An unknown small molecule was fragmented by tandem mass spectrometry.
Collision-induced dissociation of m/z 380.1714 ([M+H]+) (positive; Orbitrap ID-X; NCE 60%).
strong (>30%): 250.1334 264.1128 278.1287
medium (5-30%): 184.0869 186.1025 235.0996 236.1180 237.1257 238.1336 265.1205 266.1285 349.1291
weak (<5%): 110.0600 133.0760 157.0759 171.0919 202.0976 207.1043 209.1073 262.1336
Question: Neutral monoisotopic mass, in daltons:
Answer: 379.1644
Question: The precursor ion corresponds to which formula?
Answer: C20H22N5O3+
Question: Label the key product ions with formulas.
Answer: 349.1291 C19H17N4O3+, 278.1287 C17H16N3O+, 266.1285 C16H16N3O+, 264.1128 C16H14N3O+, 262.1336 C17H16N3+, 250.1334 C16H16N3+, 238.1336 C15H16N3+, 236.1180 C15H14N3+
Question: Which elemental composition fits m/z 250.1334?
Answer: C16H16N3+
Question: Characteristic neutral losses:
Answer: CH5N (methylamine) to 349.1291
Question: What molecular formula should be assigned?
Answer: C20H21N5O3
Question: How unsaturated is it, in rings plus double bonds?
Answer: 13
Question: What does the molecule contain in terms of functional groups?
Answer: amide, imide, urea, benzene ring, pyrazole, pyrimidine
Question: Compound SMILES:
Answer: c1c(-c2cccc(C)c2)nn2c(=O)c3c(n(CC(=O)NC(=O)NC)c12)CCC3
